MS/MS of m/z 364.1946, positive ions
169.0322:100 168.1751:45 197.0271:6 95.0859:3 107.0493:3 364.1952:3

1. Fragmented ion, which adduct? [M+H]+
2. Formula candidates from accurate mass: C20H29NO3S (+1.4 ppm), C13H23F6N5 (+4.3 ppm), C17H27F2NO5 (+4.4 ppm), C13H26FN7O2S (+5.6 ppm); 41 CHNOPSFCl formulas within 10 ppm
3. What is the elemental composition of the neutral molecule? C20H29NO3S
4. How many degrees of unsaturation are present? 7
5. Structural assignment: CC1CCN(C(=O)Cc2ccccc2S(C)(=O)=O)CC12CCCCC2
6. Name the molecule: 2-(2-methanesulfonylphenyl)-1-{5-methyl-2-azaspiro[5.5]undecan-2-yl}ethan-1-one
7. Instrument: Bruker timsTOF Pro 2
8. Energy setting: 40 eV
9. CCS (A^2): 185.2
